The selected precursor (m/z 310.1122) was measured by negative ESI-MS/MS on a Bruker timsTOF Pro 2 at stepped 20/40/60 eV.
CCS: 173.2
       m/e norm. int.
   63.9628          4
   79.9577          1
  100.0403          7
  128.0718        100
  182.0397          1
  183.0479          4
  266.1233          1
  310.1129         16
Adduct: [M-H]-
Candidate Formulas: C15H21NO4S (+1.1 ppm), C10H16F3N5O3 (-3.4 ppm), C12H23Cl2N3O2 (+8.8 ppm); 36 CHNOPSFCl formulas within 10 ppm
Formula: C15H21NO4S
Fragments: 183.0479 C9H11O2S-, 128.0718 C6H10NO2-, 100.0403 C4H6NO2-
Smiles: CCc1ccc(CS(=O)(=O)N(CC(=O)O)C2CCC2)cc1
